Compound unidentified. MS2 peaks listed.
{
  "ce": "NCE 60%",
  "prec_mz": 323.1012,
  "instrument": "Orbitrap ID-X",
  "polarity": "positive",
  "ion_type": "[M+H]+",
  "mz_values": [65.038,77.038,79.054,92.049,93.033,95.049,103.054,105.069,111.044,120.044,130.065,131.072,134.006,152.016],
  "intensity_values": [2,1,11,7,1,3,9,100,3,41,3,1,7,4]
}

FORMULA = C16H16F2N2OS
GROUPS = aniline nitrogen, benzene ring
SMILES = c1ccccc1CCNC(=S)Nc1ccccc1OC(F)F
